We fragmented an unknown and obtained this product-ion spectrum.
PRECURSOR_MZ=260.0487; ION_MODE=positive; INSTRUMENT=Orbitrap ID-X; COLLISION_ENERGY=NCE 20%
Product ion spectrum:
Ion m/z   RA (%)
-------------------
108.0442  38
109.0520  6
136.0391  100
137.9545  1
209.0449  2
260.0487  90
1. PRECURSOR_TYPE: [M+H]+
2. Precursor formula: C12H10N3O2S+
3. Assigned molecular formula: C12H9N3O2S
4. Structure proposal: Cn1c(-c2nc(-c3ccsc3)no2)cccc1=O
